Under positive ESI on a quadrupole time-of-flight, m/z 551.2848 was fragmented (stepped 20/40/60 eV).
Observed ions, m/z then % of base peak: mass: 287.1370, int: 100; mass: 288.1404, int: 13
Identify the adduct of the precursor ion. [2M+Na]+. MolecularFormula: C14H20N2O3. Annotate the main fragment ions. 287.1370 C14H20N2NaO3+.
